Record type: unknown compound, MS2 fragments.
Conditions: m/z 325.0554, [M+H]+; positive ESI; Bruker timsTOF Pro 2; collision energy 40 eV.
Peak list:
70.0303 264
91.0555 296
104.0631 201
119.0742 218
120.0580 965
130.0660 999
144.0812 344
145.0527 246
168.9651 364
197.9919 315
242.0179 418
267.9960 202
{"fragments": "242.0179 C10H13BrNO+; 130.0660 C9H8N+; 120.0580 C8H8O+", "formula": "C14H17BrN2O2", "groups": "urea; benzene ring; morpholine; aryl bromide", "smiles": "c1cccc(C2CN(C(=O)NC3CC3)CCO2)c1Br"}
